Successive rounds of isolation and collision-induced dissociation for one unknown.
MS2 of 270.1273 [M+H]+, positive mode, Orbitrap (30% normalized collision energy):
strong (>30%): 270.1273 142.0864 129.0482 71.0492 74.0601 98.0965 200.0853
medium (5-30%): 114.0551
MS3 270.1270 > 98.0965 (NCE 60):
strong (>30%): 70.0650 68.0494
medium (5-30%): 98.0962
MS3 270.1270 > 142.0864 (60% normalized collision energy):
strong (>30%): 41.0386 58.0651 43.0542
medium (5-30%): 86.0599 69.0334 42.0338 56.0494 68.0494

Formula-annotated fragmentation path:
C12H20N3O2S+ -(C6H8N2O2S)-> C6H12N+
C12H20N3O2S+ -(C5H8N2S)-> C7H12NO2+
- Which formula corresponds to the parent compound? C12H19N3O2S
- Compound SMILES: CCN(C(=O)c1nnc(C(C)C)s1)C1CCOC1
